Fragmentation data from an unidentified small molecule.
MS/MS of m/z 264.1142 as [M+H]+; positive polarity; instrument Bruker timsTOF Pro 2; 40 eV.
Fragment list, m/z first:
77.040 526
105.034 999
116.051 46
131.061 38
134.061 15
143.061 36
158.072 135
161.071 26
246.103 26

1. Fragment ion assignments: 158.072 C9H8N3+, 105.034 C7H5O+, 77.040 C6H5+
2. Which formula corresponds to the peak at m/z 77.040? C6H5+
3. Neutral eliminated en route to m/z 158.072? C7H6O
4. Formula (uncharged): C16H13N3O
5. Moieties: amide, benzene ring, pyrazole
6. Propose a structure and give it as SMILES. c1ccccc1C(=O)Nc1ccc(-c2cc[nH]n2)cc1
